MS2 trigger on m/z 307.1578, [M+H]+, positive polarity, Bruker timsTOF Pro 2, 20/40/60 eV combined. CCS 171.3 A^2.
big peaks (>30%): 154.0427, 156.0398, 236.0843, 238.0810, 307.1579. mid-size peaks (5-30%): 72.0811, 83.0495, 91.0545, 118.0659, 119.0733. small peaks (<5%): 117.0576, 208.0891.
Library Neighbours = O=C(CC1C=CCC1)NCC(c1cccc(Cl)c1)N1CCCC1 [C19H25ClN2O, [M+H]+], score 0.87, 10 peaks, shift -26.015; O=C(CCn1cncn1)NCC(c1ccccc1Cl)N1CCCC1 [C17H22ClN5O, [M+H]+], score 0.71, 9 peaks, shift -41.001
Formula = C17H23ClN2O
Fragments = 236.0843 C13H15ClNO+, 154.0427 C8H9ClN+, 119.0733 C8H9N+
Neutral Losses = C4H9N (pyrrolidine) to 236.0843
Name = N-[2-(2-chlorophenyl)-2-(pyrrolidin-1-yl)ethyl]cyclobutanecarboxamide
Smiles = c1cccc(C(CNC(=O)C2CCC2)N2CCCC2)c1Cl
